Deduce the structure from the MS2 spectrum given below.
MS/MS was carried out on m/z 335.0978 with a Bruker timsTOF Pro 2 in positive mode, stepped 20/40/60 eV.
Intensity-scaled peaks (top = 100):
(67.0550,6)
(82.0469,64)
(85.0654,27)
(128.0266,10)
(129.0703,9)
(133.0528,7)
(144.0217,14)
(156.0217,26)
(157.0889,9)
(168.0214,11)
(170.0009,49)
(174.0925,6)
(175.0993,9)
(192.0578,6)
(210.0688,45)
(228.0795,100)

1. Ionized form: [M+H]+
2. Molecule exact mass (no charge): 334.0896
3. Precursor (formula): C14H18ClF2N2O3+
4. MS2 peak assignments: 168.0214 C8H7ClNO+; 129.0703 C10H9+; 128.0266 C6H7ClN+; 85.0654 C5H9O+; 82.0469 C2H6F2N+
5. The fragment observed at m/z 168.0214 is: C8H7ClNO+
6. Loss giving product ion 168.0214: C6H11F2NO2
7. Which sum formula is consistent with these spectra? C14H17ClF2N2O3
8. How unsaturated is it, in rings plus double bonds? 6
9. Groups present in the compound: urea; benzene ring; aryl chloride
10. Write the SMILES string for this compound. FC(F)CNC(=O)Nc1cc(Cl)ccc1OCC1CCOC1
11. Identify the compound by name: 1-{5-chloro-2-[(oxolan-3-yl)methoxy]phenyl}-3-(2,2-difluoroethyl)urea
